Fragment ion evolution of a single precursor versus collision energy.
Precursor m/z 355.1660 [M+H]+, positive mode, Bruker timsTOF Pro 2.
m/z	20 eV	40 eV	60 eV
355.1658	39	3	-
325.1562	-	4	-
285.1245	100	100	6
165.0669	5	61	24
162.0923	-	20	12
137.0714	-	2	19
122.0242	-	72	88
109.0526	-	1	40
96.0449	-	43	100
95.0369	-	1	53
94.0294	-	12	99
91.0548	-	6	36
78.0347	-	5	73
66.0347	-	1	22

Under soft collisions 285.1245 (C16H17N2O3+) leads; under hard collisions 96.0449 (C5H6NO+) leads.
What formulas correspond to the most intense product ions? 285.1245 C16H17N2O3+; 165.0669 C8H9N2O2+; 162.0923 C10H12NO+; 137.0714 C7H9N2O+; 122.0242 C6H4NO2+; 109.0526 C6H7NO+; 96.0449 C5H6NO+; 95.0369 C5H5NO+. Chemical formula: C20H22N2O4. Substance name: 4-[2-(oxolan-3-yloxy)pyridine-4-carbonyl]-3-phenylmorpholine. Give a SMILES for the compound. O=C(c1ccnc(OC2CCOC2)c1)N1CCOCC1c1ccccc1.
